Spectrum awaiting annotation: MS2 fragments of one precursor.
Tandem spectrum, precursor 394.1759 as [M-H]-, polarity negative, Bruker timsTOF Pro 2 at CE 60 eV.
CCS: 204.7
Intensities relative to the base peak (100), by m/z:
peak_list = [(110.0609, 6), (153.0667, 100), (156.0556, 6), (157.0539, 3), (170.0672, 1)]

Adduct [M-H]- -> M = 394.1759 + 1.0073 = 395.1832 Da
Taking C22H25N3O4 from the 86 candidates at 10 ppm (-3.4 ppm error, RDBE 12).
Proposed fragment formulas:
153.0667 C7H9N2O2-, loss of C15H15NO2
110.0609 C6H8NO-, loss of C16H16N2O3
Final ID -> O=C(CCCN1C(=O)NC2(CCCC2)C1=O)NC(c1ccccc1)c1ccco1 | C22H25N3O4
